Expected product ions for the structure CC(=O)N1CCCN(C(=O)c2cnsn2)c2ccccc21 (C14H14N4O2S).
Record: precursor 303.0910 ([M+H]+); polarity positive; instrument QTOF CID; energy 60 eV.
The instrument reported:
119.0612 100 <C7H7N2+>
148.1002 24 <C9H12N2+>
130.0659 22 <C9H8N+>
132.0701 10
147.0924 9 <C9H11N2+>
133.0766 5 <C8H9N2+>
112.9811 5 <C3HN2OS+>
156.0561 3
77.0390 3 <C6H5+>
85.9700 2
92.0501 2 <C6H6N+>
106.0664 2 <C7H8N+>
